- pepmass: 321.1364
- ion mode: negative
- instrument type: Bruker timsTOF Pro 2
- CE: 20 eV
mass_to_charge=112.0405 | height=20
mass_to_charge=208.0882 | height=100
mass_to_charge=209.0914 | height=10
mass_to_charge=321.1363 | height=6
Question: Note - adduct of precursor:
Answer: [M-H]-
Question: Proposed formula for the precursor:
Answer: C18H17N4O2-
Question: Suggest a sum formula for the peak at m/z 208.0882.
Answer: C13H10N3-
Question: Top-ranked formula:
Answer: C18H18N4O2
Question: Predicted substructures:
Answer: amide; benzene ring; pyrazole
Question: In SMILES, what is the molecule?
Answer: NC(=O)CCCC(=O)Nc1ccc(-n2ncc3ccccc32)cc1
